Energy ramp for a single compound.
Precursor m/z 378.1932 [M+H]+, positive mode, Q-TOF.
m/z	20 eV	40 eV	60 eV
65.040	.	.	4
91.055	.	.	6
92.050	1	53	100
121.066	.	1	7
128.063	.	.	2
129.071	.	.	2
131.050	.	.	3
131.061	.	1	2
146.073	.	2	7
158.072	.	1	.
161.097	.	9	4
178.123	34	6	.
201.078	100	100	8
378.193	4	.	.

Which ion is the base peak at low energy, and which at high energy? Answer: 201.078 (C10H9N4O+) and 92.050 (C6H6N+), respectively.
What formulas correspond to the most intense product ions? 201.078 C10H9N4O+; 178.123 C11H16NO+; 92.050 C6H6N+
Provide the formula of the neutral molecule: C21H23N5O2
State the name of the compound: 3-(4-methoxyphenyl)-N-{1-[(pyridin-2-yl)methyl]-1H-pyrazol-5-yl}pyrrolidine-1-carboxamide
What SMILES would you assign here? COc1ccc(C2CCN(C(=O)Nc3ccnn3Cc3ccccn3)C2)cc1
